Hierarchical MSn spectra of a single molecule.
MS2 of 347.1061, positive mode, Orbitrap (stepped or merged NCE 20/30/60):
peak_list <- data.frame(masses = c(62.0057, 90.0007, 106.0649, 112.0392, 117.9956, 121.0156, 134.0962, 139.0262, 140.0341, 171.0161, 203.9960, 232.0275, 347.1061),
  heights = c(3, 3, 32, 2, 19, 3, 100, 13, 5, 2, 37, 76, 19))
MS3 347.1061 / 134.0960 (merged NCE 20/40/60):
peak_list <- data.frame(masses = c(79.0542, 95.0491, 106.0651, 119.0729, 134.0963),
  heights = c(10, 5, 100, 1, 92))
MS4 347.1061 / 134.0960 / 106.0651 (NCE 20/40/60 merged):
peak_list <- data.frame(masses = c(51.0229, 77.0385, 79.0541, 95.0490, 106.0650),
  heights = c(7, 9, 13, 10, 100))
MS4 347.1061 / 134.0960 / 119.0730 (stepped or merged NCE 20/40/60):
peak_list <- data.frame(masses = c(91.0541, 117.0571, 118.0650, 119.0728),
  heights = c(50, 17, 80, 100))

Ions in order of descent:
C17H19N2O4S+, minus C8H7NO4S gives C9H12N+, minus C2H4 gives C7H8N+
C17H19N2O4S+, minus C8H7NO4S gives C9H12N+, minus CH3 gives C8H9N+
Question: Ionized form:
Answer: [M+H]+
Question: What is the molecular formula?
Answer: C17H18N2O4S
Question: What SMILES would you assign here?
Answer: CCS(=O)(=O)c1c[nH]c(=O)c(C(=O)N2CCCc3ccccc32)c1
